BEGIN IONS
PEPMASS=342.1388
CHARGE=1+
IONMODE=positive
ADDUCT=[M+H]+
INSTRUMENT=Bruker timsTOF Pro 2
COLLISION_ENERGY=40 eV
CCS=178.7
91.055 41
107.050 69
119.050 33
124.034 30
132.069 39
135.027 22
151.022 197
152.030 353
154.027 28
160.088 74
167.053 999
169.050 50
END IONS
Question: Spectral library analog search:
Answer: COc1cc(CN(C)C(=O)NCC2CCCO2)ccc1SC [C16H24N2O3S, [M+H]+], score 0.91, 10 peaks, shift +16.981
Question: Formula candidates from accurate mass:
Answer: C17H25ClNO2P (+1.1 ppm), C17H19N5OS (+1.4 ppm), C12H14F3N9 (-2.6 ppm), C10H24N5O4PS (+8.4 ppm), C15H29Cl2NOS (-9.3 ppm); 55 CHNOPSFCl formulas within 10 ppm
Question: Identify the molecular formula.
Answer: C17H19N5OS
Question: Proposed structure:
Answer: c1c(CNc2cccc(-n3nnnc3C)c2)ccc(SC)c1OC
